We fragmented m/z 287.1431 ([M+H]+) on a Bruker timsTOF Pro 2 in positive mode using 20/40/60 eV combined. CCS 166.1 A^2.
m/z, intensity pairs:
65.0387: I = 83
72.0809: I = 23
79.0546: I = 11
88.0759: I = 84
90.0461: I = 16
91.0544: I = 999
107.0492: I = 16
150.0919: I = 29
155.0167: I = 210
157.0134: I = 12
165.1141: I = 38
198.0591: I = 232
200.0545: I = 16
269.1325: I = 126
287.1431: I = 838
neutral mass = 286.1351
precursor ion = C13H23N2O3S+
neutral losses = H2O (water) to 269.1325
formula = C13H22N2O3S
rdbe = 4
groups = alcohol; tertiary amine; sulfonamide; benzene ring
smiles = CCN(CCO)Cc1cccc(S(=O)(=O)N(C)C)c1
